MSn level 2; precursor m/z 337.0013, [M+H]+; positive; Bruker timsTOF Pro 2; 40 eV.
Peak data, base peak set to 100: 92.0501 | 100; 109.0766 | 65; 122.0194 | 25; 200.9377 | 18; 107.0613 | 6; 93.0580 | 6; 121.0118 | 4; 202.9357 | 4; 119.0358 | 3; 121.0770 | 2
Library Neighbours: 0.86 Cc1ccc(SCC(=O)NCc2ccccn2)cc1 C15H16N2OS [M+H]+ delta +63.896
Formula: C14H13BrN2OS
Smiles: O=C(CSc1ccc(Br)cc1)NCc1ccccn1
